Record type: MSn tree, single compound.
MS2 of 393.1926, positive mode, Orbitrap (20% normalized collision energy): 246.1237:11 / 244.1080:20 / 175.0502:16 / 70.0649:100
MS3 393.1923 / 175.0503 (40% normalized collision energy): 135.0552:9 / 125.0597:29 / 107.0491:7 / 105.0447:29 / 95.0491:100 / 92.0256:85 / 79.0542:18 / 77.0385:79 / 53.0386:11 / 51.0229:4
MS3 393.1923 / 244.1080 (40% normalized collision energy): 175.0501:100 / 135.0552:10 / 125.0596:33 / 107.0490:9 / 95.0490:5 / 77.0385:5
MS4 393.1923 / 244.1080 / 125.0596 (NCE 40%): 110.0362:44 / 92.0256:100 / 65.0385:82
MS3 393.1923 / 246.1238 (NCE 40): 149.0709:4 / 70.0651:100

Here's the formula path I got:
C22H25N4O3+, minus C13H18N2O gives C9H7N2O2+
C22H25N4O3+, minus C9H11NO gives C13H14N3O2+
C22H25N4O3+, minus C9H9NO gives C13H16N3O2+
What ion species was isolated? [M+H]+
Molecular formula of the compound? C22H24N4O3
Report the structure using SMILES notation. COc1cccc(-c2noc(C3CCCN3C(=O)Nc3cc(C)cc(C)c3)n2)c1
